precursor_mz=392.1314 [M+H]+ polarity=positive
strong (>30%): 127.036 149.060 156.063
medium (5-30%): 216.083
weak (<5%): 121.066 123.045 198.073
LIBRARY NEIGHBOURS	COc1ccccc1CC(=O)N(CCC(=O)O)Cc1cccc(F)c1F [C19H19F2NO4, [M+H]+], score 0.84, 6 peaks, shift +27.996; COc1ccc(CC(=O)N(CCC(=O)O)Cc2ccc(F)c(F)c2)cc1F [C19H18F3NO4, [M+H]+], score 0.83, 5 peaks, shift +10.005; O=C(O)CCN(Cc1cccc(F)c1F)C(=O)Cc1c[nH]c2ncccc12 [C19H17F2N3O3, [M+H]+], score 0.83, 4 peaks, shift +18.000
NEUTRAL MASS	391.1231
FORMULA	C20H19F2NO5
PRECURSOR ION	C20H20F2NO5+
FRAGMENTS	216.083 C10H12F2NO2+, 198.073 C10H10F2NO+, 156.063 C8H8F2N+, 127.036 C7H5F2+
SMILES	c1cc2c(cc1CC(=O)N(CCC(=O)O)Cc1cccc(F)c1F)OCCO2
INSTRUMENT	Bruker timsTOF Pro 2
COLLISION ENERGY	40 eV
CCS	189.0
